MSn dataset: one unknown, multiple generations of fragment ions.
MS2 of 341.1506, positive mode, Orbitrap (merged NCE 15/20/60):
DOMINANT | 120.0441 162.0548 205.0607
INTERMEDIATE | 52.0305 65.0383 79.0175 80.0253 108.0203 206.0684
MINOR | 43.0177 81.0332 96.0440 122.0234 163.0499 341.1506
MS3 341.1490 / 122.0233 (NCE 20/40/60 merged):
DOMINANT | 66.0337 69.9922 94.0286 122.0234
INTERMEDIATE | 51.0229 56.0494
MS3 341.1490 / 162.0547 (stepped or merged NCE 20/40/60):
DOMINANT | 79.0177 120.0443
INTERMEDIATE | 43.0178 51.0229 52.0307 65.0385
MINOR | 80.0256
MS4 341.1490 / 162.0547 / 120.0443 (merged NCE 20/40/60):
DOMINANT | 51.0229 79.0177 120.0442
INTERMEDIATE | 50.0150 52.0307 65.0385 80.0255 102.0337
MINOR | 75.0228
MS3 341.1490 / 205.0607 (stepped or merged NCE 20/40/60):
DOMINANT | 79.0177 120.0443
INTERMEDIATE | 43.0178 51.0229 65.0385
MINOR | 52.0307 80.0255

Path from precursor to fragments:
C19H21N2O4+, minus C13H17NO2 gives C6H4NO2+
C19H21N2O4+, minus C9H12O gives C10H9N2O3+
1. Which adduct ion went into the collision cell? [M+H]+
2. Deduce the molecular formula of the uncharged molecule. C19H20N2O4
3. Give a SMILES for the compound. CCCc1ccc(OCc2ccc(C(=O)Nc3cc(C)on3)o2)cc1
